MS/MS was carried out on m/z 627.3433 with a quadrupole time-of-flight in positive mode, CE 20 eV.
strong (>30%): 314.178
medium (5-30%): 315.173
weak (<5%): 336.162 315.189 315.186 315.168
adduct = [2M+H]+
formula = C19H23NO3
